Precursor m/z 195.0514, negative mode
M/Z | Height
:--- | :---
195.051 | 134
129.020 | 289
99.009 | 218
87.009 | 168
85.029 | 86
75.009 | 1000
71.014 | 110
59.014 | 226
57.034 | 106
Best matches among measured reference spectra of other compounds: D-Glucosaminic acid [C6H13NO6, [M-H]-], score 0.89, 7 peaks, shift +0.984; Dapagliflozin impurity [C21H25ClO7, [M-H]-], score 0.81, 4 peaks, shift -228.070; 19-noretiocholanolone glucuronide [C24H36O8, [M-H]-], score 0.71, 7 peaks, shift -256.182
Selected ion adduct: [M-H]-
Formula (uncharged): C6H12O7
Pathway/superclass/class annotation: Carbohydrates / Saccharides / Monosaccharides
Functional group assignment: carboxylic acid; alcohol
Q: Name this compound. gluconic acid
Write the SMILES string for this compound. C(O)C(O)C(O)C(O)C(O)C(=O)O
List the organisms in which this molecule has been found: Escherichia coli, Arabidopsis thaliana and others
Instrument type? Orbitrap ID-X
Collision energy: NCE 30
